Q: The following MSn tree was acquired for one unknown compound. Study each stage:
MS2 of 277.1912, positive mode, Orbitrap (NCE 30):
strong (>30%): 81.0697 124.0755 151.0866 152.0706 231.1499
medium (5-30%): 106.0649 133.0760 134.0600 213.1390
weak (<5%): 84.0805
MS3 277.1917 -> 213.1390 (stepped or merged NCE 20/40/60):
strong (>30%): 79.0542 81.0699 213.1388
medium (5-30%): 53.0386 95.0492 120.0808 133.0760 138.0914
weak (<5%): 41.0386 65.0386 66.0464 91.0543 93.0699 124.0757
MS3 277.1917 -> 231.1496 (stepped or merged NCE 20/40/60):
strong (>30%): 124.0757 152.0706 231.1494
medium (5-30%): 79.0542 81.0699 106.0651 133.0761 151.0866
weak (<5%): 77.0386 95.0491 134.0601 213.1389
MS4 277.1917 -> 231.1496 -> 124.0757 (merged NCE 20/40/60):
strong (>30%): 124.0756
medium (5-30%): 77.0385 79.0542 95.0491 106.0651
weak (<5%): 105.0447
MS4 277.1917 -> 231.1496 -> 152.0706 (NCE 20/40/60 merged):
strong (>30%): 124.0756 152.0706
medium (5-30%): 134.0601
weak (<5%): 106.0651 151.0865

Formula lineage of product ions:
C16H25N2O2+ -(C2H8O2)-> C14H17N2+
C16H25N2O2+ -(C2H6O)-> C14H19N2O+ -(C7H9N)-> C7H10NO+
{"adduct": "[M+H]+", "formula": "C16H24N2O2", "smiles": "CCOC1CCCCC1NC(=O)c1ncc(C)cc1C"}
